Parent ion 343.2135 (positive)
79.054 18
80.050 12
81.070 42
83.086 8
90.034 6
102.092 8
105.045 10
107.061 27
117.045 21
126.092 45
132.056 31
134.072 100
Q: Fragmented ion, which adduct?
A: [M+H]+
Q: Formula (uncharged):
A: C19H26N4O2
Q: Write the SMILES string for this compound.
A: CC(C)(C)C(=O)NC1CCC(C(=O)Nc2ccc3c[nH]nc3c2)CC1
Q: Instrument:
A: Bruker timsTOF Pro 2
Q: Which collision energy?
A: 60 eV
Q: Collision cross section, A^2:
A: 202.3
